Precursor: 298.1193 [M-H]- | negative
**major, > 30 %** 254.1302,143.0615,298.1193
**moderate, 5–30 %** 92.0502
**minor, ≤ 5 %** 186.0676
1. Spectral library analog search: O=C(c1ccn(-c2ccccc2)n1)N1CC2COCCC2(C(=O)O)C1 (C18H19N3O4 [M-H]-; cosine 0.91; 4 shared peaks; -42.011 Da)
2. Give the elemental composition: C16H17N3O3
3. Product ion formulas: 254.1302 C15H16N3O-, 186.0676 C10H8N3O-, 143.0615 C9H7N2-, 92.0502 C6H6N-
4. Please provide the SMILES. C(=O)(O)C1CCCN(C(=O)c2cncn2-c2ccccc2)C1
5. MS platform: Bruker timsTOF Pro 2
6. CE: 20/40/60 eV combined
7. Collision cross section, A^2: 178.1
